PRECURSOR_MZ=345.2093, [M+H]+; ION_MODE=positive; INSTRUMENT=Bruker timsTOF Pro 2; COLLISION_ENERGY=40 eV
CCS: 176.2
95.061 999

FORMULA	C19H25FN4O
SMILES	Cn1cc(CN2CCCN(C(=O)CCc3ccc(F)cc3)CC2)cn1
